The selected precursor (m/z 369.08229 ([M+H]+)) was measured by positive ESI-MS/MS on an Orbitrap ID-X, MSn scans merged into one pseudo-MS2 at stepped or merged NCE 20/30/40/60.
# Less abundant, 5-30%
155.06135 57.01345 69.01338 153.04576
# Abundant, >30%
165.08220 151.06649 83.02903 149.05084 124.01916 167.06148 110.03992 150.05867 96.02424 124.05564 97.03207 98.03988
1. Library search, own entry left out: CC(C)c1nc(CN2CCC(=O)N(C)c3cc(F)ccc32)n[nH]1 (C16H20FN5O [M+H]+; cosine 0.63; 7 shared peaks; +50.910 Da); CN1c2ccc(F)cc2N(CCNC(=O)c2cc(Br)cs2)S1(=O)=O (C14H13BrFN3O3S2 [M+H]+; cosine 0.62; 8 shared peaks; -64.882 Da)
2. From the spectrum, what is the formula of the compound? C15H14F2N4O3S
3. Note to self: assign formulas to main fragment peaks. 165.08220 C9H10FN2+, 151.06649 C8H8FN2+, 149.05084 C8H6FN2+
4. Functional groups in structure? amide, aniline nitrogen, sulfonamide, benzene ring, pyridine, aryl fluoride
5. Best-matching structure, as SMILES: CN1c2ccc(F)cc2N(CCNC(=O)c2ccncc2F)S1(=O)=O
